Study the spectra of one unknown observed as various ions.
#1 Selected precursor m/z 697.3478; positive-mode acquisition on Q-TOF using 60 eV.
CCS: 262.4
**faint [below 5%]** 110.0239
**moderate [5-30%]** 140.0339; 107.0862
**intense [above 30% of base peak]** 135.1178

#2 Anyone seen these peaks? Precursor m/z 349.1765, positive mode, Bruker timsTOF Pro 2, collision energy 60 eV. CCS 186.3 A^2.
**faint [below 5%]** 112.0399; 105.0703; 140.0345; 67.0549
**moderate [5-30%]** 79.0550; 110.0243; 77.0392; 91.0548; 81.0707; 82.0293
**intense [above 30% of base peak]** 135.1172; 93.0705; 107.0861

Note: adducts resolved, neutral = 348.1703 from 697.3478 as [2M+H]+, 348.1692 from 349.1765 as [M+H]+.
1. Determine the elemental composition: C18H24N2O5
2. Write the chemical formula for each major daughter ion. from the [2M+H]+ precursor, 140.0339 C6H6NO3+, 135.1178 C10H15+, 110.0239 C5H4NO2+, 107.0862 C8H11+
3. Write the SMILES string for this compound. COC(=O)c1ncoc1COCC(=O)NC12CC3CC(CC(C3)C1)C2
